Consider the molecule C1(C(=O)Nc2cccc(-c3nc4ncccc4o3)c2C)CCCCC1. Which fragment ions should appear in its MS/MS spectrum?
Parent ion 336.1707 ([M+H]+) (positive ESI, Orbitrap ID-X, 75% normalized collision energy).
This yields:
55.0539 24 (C4H7+)
79.0412 10 (C5H5N+)
170.0837 15
181.0759 10 (C12H9N2+)
196.0868 100 (C12H10N3+)
199.0866 9
226.0977 23 (C13H12N3O+)
227.0814 14
